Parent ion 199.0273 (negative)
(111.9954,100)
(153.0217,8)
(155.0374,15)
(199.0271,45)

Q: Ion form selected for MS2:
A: [M-H]-
Q: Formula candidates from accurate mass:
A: C4H7F3N4S (+1.1 ppm), C6H13FO2S2 (+2.4 ppm), C7H9N2O3P (-2.5 ppm), C8H9ClN2O2 (-3.4 ppm), C5H12O6S (-4.4 ppm); 6 CHNOPSFCl formulas within 5 ppm
Q: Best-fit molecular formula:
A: C8H9ClN2O2
Q: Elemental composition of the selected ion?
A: C8H8ClN2O2-
Q: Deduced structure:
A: CN(CC(=O)O)c1ccc(Cl)cn1
Q: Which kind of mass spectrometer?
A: Orbitrap ID-X
Q: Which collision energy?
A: 20% (normalized)
